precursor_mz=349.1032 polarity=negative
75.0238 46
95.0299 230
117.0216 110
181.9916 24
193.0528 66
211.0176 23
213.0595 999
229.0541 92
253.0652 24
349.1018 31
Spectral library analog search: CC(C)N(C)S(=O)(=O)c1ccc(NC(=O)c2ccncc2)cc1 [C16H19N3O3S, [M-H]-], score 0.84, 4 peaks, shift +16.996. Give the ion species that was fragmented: [M-H]-. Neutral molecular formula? C17H19FN2O3S. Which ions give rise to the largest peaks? 193.0528 C13H7NO-, 117.0216 C7H3NO-, 95.0299 C6H4F-, 75.0238 C6H3-. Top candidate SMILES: C(=O)(Nc1ccc(S(=O)(=O)N(C)C(C)C)cc1)c1ccccc1F. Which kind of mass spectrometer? Bruker timsTOF Pro 2. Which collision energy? 40 eV. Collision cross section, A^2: 185.4.
